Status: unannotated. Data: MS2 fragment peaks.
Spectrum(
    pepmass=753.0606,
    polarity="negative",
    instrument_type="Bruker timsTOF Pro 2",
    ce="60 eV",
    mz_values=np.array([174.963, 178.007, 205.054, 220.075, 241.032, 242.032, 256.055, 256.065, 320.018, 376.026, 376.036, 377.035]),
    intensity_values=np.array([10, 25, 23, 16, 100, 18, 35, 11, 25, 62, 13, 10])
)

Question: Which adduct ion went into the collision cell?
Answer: [2M-H]-
Question: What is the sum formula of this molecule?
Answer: C15H12ClN5O3S
Question: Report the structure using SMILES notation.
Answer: CS(=O)(=O)c1ccc(Cl)c(C(=O)Nc2cccc(-c3nnn[nH]3)c2)c1
